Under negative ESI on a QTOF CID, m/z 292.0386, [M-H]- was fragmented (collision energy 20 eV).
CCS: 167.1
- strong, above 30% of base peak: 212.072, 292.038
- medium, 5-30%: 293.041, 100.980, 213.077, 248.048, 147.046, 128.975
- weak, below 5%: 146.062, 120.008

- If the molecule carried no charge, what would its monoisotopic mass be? 293.0455
- Mass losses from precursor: CO2 (carbon dioxide) to 248.048
- Neutral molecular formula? C14H12ClNO4
- Any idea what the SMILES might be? O=C(NC(Cc1ccccc1)C(=O)O)c1ccc(Cl)o1
- Which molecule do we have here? (2R)-2-[(5-chlorofuran-2-yl)formamido]-3-phenylpropanoic acid
